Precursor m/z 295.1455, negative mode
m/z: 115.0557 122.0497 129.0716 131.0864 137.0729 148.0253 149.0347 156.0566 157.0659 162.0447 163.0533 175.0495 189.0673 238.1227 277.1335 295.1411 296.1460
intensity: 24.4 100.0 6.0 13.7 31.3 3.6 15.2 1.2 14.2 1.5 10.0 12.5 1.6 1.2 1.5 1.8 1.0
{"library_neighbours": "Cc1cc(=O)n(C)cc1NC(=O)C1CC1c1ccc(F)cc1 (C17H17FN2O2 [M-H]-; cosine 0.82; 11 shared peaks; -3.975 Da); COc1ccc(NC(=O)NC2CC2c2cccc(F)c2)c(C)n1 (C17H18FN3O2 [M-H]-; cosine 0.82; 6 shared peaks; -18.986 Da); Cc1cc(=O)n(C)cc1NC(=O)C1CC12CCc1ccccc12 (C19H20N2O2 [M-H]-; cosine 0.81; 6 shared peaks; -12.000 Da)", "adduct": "[M-H]-", "neutral_mass": "296.1525", "candidate_formulas": "C18H20N2O2 (+1.0 ppm), C11H17FN8O (+6.2 ppm), C10H25ClN6S (-7.5 ppm), C12H25ClN2O4 (+8.4 ppm); 24 CHNOPSFCl formulas within 10 ppm", "formula": "C18H20N2O2", "rdbe": "10", "smiles": "Cc1cc(=O)n(C)cc1NC(=O)C1CC1c1ccccc1C", "instrument": "Bruker timsTOF Pro 2", "collision_energy": "40 eV", "ccs": "179.7"}
